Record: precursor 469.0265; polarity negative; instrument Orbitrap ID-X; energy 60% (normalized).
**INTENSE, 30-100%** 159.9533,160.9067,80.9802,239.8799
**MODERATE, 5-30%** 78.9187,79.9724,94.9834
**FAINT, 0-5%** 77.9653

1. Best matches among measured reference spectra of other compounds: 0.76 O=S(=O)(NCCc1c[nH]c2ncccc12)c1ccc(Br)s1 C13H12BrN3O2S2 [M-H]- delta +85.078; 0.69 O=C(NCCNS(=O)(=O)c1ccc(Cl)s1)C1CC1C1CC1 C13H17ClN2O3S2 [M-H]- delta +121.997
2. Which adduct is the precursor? [M-H]-
3. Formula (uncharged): C19H23BrN2O3S2
4. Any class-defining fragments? 78.9187 = bromide
5. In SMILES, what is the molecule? Cc1ccccc1CNC(=O)C1(C)CCN(S(=O)(=O)c2ccc(Br)s2)CC1
6. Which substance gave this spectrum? 1-[(5-BROMOTHIOPHEN-2-YL)SULFONYL]-4-METHYL-N-[(2-METHYLPHENYL)METHYL]PIPERIDINE-4-CARBOXAMIDE
